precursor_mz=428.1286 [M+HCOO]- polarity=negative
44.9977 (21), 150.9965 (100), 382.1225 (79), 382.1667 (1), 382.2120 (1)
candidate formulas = C20H21N3O3S (+0.1 ppm), C16H25F3NO2PS (+2.2 ppm), C18H26NO4PS (-4.2 ppm), C10H22FN9O2S2 (-4.7 ppm), C13H23F5NO4P (+5.0 ppm); 61 CHNOPSFCl formulas within 5 ppm
formula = C20H21N3O3S
smiles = O=C(NCCn1cnc2ccsc2c1=O)C1(c2ccccc2)CCOCC1
instrument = Orbitrap ID-X
collision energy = NCE 20
